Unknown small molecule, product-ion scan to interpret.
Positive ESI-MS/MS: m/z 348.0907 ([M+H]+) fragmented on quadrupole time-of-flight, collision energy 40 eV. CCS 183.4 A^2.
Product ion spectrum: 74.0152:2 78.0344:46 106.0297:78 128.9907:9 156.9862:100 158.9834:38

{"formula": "C17H15ClFN3O2", "smiles": "O=C(c1cccnc1)N1CCN(C(=O)c2ccc(Cl)c(F)c2)CC1", "name": "1-(4-chloro-3-fluorobenzoyl)-4-(pyridine-3-carbonyl)piperazine"}
